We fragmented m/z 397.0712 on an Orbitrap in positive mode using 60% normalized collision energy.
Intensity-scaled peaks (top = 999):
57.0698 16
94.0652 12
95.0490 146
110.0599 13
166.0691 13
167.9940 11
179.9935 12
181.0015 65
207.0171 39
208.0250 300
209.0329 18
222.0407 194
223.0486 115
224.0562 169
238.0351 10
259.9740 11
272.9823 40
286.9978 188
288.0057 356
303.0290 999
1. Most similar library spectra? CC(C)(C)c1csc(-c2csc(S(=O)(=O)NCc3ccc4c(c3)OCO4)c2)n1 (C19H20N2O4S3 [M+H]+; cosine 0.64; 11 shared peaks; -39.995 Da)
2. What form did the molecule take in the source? [M+H]+
3. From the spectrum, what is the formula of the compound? C17H20N2O3S3
4. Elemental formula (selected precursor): C17H21N2O3S3+
5. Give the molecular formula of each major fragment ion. 303.0290 C11H15N2O2S3+; 288.0057 C10H12N2O2S3+; 286.9978 C10H11N2O2S3+; 224.0562 C11H14NS2+; 223.0486 C11H13NS2+; 222.0407 C11H12NS2+; 208.0250 C10H10NS2+; 95.0490 C6H7O+
6. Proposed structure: Cc1ccc(CNS(=O)(=O)c2cc(-c3nc(C(C)(C)C)cs3)cs2)o1
